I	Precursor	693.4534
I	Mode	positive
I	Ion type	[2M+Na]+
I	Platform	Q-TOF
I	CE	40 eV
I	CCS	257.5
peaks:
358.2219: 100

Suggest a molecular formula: C17H29N5O2. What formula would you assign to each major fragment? 358.2219 C17H29N5NaO2+.
